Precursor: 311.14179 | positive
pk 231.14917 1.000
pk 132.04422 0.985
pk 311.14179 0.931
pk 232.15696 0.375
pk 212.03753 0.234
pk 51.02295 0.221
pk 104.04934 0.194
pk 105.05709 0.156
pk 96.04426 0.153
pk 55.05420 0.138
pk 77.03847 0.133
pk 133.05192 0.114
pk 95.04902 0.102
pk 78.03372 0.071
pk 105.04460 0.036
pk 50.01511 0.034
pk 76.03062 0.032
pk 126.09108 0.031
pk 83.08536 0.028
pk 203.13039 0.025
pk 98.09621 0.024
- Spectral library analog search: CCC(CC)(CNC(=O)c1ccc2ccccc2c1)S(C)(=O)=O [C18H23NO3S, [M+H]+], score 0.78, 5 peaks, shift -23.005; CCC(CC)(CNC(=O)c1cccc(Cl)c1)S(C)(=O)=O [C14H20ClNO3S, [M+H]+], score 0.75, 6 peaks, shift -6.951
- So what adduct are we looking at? [M+H]+
- Top-ranked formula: C15H22N2O3S
- Parent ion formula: C15H23N2O3S+
- Structure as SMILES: CN(c1ccc(C(=O)N2CCCCCC2)cc1)S(C)(=O)=O
- Which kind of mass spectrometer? Orbitrap ID-X, MSn scans merged into one pseudo-MS2
- CE: merged NCE 20/40/45/60
